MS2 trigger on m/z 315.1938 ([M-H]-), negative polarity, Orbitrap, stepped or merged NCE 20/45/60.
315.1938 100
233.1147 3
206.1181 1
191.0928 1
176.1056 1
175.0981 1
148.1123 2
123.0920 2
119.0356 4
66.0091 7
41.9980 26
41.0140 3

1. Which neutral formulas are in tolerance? C16H24N6O (-0.3 ppm), C11H24F4N6 (+3.9 ppm), C13H25FN6O2 (-3.9 ppm), C15H28F4O2 (-4.6 ppm); 9 CHNOPSFCl formulas within 5 ppm
2. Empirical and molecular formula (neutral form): C16H24N6O
3. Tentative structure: C1CCCN(c2nc3nonc3nc2N2CCCCCC2)CC1
4. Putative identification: 5,6-di(1-azepanyl)[1,2,5]oxadiazolo[3,4-b]pyrazine
